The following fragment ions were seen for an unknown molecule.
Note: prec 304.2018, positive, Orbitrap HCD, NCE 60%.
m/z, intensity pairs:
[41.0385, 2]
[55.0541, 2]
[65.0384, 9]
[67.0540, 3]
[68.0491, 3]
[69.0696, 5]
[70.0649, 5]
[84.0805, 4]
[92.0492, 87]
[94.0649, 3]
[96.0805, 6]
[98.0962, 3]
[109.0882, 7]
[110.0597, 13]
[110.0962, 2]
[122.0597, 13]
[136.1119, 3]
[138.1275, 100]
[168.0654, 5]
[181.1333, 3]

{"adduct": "[M+H]+", "fragments": "138.1275 C9H16N+, 122.0597 C7H8NO+, 110.0597 C6H8NO+, 109.0882 C7H11N+, 96.0805 C6H10N+, 92.0492 C6H6N+, 70.0649 C4H8N+, 65.0384 C5H5+", "formula": "C17H25N3O2", "smiles": "COc1cc(C)cnc1C(=O)NCC1CCN(C2CC2)CC1", "name": "N-[(1-cyclopropylpiperidin-4-yl)methyl]-3-methoxy-5-methylpyridine-2-carboxamide"}
